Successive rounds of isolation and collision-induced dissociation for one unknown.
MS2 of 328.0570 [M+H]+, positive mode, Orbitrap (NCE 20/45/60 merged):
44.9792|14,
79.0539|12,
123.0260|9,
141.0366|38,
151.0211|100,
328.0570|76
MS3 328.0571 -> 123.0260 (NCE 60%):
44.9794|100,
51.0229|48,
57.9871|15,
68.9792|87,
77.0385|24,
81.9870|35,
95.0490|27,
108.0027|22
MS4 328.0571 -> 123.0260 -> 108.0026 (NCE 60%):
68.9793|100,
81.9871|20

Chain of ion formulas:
C16H14N3OS2+ -(C9H7N3OS)-> C7H7S+ -(CH3)-> C6H4S+
Question: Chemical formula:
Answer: C16H13N3OS2
Question: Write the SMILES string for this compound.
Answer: CSc1cccc(C(=O)Nc2nc(-c3ccccn3)cs2)c1
